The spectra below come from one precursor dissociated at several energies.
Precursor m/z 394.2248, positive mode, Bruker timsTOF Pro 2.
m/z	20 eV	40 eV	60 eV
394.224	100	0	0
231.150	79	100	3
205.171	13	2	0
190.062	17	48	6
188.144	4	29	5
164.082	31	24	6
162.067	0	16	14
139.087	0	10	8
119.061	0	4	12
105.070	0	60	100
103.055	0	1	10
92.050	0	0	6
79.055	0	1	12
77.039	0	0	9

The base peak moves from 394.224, C22H28N5O2+, at the lowest energy to 105.070, C8H9+, at the highest.
Adduct	[M+H]+
Formula	C22H27N5O2
Smiles	c1(-c2ccco2)cc(NC(=O)NC2CCN(CCc3ccccc3)CC2)n(C)n1
